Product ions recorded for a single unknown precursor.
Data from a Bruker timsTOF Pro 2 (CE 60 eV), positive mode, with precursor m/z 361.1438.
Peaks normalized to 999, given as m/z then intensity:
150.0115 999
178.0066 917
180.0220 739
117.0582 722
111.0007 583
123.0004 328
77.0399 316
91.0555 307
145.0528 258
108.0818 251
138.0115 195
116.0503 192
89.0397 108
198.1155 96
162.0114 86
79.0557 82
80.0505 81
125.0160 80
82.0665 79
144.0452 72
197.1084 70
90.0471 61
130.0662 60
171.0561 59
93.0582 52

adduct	[M+H]+
neutral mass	360.1353
precursor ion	C18H22ClN4O2+
diagnostic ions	125.0160 = chlorobenzyl, 77.0399 = phenyl
formula	C18H21ClN4O2
smiles	c1(Cl)cccc(-n2cc(C(=O)N3CCC4(CC(OCC)C4)C3)nn2)c1
